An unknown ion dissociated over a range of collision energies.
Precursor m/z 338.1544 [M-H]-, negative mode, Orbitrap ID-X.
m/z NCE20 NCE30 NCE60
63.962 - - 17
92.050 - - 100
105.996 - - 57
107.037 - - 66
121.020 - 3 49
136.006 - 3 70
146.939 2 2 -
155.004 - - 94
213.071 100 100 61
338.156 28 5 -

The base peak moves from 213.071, C9H13N2O2S-, at the lowest energy to 92.050, C6H6N-, at the highest.
{"fragments": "213.071 C9H13N2O2S-; 155.004 C6H5NO2S-; 121.020 C3H7NO2S-; 107.037 C6H5NO-; 105.996 C2H4NO2S-; 92.050 C6H6N-; 63.962 O2S-", "formula": "C16H25N3O3S", "smiles": "CC(C)NS(=O)(=O)c1ccc(NC(=O)NC2CCCCC2)cc1"}
